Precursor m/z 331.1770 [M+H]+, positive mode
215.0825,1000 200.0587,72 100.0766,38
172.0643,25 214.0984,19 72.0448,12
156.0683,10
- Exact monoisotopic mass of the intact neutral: 330.1692
- Formulas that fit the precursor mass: C9H24ClFN8O2 (+0.7 ppm), C12H25F3N4OS (-1.2 ppm), C17H22N4O3 (+1.6 ppm), C12H22F4N4O2 (+5.6 ppm); 39 CHNOPSFCl formulas within 10 ppm
- Molecular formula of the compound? C17H22N4O3
- Determine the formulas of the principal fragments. 215.0825 C12H11N2O2+; 200.0587 C11H8N2O2+; 100.0766 C5H10NO+
- Which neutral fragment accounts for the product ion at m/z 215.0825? C5H12N2O
- How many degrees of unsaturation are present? 9
- Structure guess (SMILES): COc1ccc(C)cc1-n1ccc(C(=O)NCCC(=O)N(C)C)n1
- Instrument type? Bruker timsTOF Pro 2
- Energy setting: 40 eV
- CCS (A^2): 187.0
